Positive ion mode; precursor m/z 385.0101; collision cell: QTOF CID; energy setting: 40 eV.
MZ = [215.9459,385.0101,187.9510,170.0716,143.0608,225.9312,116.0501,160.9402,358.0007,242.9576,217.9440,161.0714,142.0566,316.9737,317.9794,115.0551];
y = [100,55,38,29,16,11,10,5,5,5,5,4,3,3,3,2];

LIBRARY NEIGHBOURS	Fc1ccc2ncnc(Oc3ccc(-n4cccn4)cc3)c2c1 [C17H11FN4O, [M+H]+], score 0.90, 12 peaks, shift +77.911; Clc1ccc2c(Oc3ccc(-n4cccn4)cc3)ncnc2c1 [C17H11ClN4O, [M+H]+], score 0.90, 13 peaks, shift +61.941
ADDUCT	[M+H]+
NEUTRAL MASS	384.0022
FORMULA	C17H10BrFN4O
PRECURSOR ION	C17H11BrFN4O+
RDBE	14
SMILES	Fc1cc2ncnc(Oc3ccc(-n4cccn4)cc3)c2cc1Br
